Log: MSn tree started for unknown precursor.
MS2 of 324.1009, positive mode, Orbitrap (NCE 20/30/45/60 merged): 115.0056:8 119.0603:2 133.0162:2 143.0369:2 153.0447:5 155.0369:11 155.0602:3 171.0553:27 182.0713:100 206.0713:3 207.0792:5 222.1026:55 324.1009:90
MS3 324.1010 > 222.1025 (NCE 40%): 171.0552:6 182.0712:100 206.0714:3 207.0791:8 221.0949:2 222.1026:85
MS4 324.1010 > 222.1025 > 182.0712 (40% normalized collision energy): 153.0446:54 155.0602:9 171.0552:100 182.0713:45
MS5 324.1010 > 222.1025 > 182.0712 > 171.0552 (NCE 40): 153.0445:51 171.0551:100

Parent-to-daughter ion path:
C17H15ClN5+ -(C3H3ClN2)-> C14H12N3+ -(C3H4)-> C11H8N3+
Which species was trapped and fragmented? [M+H]+
Deduce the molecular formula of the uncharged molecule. C17H14ClN5
Structure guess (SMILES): N#Cc1cc(N2CC(Cn3cc(Cl)cn3)C2)nc2ccccc12
